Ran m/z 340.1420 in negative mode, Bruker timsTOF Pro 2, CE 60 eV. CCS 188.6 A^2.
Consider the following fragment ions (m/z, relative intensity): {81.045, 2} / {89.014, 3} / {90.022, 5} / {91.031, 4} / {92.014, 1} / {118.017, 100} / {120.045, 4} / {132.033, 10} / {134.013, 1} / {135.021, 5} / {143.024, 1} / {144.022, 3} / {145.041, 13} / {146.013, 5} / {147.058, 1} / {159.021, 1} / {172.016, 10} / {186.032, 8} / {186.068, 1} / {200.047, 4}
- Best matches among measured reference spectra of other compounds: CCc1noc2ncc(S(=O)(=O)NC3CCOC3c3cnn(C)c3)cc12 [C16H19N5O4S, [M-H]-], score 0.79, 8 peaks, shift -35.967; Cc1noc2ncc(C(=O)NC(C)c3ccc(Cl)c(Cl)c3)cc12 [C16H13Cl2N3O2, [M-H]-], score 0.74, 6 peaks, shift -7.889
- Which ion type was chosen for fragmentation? [M-H]-
- Calc. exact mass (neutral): 341.1488
- Identify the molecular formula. C17H19N5O3
- Any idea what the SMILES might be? C1CC(NC(=O)c2cnc3onc(CC)c3c2)C(c2ccnn2C)O1
